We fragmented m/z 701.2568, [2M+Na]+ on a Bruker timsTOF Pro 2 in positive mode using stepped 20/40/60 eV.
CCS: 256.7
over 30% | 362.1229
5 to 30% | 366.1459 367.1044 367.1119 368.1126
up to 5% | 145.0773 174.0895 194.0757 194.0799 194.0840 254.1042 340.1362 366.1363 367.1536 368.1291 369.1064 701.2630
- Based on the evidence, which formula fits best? C17H17N5O3
- Main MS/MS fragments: 362.1229 C17H17N5NaO3+
- Total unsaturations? 12
- Resolved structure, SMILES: Cc1cc(C)n2nc(C(=O)NCC3COc4ccccc4O3)nc2n1
